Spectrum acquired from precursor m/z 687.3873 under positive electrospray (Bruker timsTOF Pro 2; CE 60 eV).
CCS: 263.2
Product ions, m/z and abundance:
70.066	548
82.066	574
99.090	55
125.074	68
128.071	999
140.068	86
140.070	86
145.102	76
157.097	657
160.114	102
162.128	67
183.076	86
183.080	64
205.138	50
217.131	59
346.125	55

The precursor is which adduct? [2M+H]+. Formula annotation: C19H25N3O3. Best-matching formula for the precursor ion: C38H51N6O6+. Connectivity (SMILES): O=C1COC2(CCN(C(=O)NCC3CC(c4ccccc4)C3)CC2)N1.
